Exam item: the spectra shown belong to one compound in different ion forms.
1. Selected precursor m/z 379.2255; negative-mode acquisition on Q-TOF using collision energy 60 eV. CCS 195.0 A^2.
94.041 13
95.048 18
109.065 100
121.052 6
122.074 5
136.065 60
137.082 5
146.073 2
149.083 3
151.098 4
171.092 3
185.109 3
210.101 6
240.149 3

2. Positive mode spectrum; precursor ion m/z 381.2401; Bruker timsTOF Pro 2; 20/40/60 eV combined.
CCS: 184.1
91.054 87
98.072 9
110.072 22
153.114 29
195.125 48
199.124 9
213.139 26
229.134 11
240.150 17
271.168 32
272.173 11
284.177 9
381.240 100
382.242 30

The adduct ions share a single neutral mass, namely 380.2328 from 379.2255 as [M-H]-; 380.2328 from 381.2401 as [M+H]+.
FORMULA: C21H28N6O
FRAGMENTS: from the [M+H]+ precursor, 271.168 C14H19N6+, 213.139 C14H17N2+, 195.125 C9H15N4O+, 153.114 C7H13N4+, 91.054 C7H7+
SMILES: CCc1nc(CN2CCOCC2c2c(C)nn(Cc3ccccc3)c2C)n[nH]1
NAME: 3-(1-benzyl-3,5-dimethyl-1H-pyrazol-4-yl)-4-[(5-ethyl-1H-1,2,4-triazol-3-yl)methyl]morpholine
